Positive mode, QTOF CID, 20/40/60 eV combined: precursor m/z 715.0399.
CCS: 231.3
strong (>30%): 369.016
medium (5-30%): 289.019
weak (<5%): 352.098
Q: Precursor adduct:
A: [2M+Na]+
Q: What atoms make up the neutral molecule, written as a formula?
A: C13H12F2N2O3S2
Q: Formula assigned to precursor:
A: C26H24F4N4NaO6S4+
